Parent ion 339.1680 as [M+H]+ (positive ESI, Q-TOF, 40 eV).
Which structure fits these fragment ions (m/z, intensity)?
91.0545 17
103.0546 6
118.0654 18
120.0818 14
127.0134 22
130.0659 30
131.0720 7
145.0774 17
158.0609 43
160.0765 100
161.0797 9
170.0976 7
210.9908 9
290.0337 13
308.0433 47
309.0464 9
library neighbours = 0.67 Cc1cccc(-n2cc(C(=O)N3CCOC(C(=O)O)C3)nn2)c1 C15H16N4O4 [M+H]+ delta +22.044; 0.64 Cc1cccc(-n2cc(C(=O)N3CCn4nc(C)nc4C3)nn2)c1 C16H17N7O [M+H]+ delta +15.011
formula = C16H18N8O
smiles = c1ccc(-n2cc(C(=O)N3CCCC(c4nnn[nH]4)C3)nn2)cc1C
name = 1-[1-(3-methylphenyl)-1H-1,2,3-triazole-4-carbonyl]-3-(1H-1,2,3,4-tetrazol-5-yl)piperidine
